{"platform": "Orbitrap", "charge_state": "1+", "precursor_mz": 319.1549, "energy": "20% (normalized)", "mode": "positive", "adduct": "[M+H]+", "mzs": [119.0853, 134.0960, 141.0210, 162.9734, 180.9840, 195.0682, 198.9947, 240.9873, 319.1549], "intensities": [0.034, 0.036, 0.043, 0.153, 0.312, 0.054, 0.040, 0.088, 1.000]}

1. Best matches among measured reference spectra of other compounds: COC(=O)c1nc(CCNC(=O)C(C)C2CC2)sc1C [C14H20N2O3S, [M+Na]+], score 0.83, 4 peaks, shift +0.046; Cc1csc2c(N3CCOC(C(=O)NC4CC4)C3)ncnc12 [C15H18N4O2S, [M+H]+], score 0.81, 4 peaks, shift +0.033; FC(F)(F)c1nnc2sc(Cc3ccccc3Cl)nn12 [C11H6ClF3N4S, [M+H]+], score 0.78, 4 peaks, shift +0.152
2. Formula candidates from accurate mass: C19H18N4O (-1.4 ppm), C10H24ClFN4O4 (+1.9 ppm), C9H24FN4O5P (+2.5 ppm), C16H19FN4O2 (-5.0 ppm); 21 CHNOPSFCl formulas within 5 ppm
3. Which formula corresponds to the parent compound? C19H18N4O
4. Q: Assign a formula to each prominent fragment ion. 134.0960 C9H12N+; 119.0853 C9H11+
5. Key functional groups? amide, benzene ring, pyridine, pyrimidine
6. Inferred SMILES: Cc1ccc(CNC(=O)c2ccc(-c3cncnc3)nc2)cc1C
7. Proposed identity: N-[(3,4-DIMETHYLPHENYL)METHYL]-6-(PYRIMIDIN-5-YL)PYRIDINE-3-CARBOXAMIDE
